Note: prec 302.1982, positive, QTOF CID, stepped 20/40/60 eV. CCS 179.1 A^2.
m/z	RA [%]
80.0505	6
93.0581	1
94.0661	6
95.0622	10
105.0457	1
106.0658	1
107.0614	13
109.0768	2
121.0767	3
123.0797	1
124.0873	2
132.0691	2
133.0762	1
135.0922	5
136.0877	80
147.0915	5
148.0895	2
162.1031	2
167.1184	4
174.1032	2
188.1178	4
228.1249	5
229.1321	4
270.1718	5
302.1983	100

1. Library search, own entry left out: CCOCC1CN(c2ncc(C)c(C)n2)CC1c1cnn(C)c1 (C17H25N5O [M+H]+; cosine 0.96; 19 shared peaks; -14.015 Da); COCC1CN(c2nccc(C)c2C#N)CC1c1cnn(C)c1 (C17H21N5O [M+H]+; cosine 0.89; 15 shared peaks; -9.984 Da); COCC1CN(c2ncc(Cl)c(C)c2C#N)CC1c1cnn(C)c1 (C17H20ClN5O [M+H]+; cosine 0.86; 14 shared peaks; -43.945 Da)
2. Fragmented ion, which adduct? [M+H]+
3. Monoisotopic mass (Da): 301.1903
4. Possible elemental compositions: C13H24FN5O2 (-1.6 ppm), C16H23N5O (+2.2 ppm), C16H31NS2 (+3.8 ppm), C10H25F2N5O3 (-5.4 ppm), C11H23F4N5 (+6.5 ppm); 10 CHNOPSFCl formulas within 10 ppm
5. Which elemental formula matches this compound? C16H23N5O
6. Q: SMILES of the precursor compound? C1(c2cnn(C)c2)CN(c2ncc(C)c(C)n2)CC1COC
